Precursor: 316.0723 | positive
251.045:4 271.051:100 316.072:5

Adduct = [M+H]+
Formula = C13H12F3N3OS
Fragments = 271.051 C12H10F3N2S+, 251.045 C12H9F2N2S+
Rdbe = 8
Smiles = NC(=O)C1CCCN1c1nc2c(C(F)(F)F)cccc2s1
Instrument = Orbitrap ID-X
Collision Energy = NCE 30%
